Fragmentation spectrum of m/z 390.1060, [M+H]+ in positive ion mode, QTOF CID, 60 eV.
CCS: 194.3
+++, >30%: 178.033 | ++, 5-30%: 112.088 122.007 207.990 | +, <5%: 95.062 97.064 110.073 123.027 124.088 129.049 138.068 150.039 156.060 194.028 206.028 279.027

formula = C17H19N5O2S2
smiles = Cc1cc(NC(=O)CSc2nc3sc4c(c3c(=O)n2C)CCC4)n(C)n1
